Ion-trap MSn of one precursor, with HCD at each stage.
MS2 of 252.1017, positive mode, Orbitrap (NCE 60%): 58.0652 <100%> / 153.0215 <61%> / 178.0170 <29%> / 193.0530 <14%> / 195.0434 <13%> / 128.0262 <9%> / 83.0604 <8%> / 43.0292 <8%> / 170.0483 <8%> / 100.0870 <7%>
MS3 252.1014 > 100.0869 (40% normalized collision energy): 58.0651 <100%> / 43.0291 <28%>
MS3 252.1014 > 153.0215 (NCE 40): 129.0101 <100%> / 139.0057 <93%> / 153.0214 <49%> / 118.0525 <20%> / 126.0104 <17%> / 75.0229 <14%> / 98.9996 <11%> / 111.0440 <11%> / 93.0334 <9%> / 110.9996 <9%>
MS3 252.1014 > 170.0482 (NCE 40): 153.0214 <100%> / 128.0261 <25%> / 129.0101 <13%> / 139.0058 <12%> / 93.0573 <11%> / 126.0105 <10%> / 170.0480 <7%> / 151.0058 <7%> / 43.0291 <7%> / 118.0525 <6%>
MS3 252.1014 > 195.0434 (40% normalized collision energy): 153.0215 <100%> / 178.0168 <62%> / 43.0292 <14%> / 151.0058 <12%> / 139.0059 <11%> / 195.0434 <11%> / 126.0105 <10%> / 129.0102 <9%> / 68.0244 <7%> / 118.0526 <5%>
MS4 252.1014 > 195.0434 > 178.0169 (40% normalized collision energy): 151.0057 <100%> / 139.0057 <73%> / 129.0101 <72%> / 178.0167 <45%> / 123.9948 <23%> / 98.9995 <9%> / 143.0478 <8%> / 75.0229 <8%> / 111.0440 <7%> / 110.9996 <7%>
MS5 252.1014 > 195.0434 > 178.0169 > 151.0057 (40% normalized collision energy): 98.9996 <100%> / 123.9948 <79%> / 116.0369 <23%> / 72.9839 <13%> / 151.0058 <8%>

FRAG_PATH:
C11H15ClN5+ -(C7H5ClN2)-> C4H10N3+
C11H15ClN5+ -(C4H9N3)-> C7H6ClN2+
C11H15ClN5+ -(C4H6N2)-> C7H9ClN3+
C11H15ClN5+ -(C3H7N)-> C8H8ClN4+ -(H3N)-> C8H5ClN3+ -(CHN)-> C7H4ClN2+
Adduct	[M+H]+
Formula	C11H14ClN5
Smiles	c1cc(N2C(N)=NC(N)=NC2(C)C)ccc1Cl
Name	Cycloguanil
